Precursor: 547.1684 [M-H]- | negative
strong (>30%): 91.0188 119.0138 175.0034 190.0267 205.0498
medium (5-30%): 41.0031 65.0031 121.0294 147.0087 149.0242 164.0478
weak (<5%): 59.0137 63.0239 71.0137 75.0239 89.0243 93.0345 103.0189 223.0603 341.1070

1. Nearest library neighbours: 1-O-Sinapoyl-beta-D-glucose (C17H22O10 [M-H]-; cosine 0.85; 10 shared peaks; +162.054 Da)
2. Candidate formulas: C18H29F4N6O7P (-2.7 ppm), C23H32O15 (+2.8 ppm), C34H24N6S (-4.8 ppm); 298 CHNOPSFCl formulas within 5 ppm
3. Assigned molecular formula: C23H32O15
4. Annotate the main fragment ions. 205.0498 C11H9O4-; 190.0267 C10H6O4-; 91.0188 C6H3O-
5. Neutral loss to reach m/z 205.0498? C12H22O11
6. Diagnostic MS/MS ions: 59.0137 = acetate or sugar cross-ring ion
7. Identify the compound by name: Sibiricose A6
8. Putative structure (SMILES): C1(CO)OC(CO)(OC2OC(CO)C(O)C(O)C2O)C(OC(=O)C=Cc2cc(OC)c(O)c(OC)c2)C1O
9. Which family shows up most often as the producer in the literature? Polygalaceae
10. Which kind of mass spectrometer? Orbitrap ID-X, MSn scans merged into one pseudo-MS2
11. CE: stepped or merged NCE 20/30/40/60
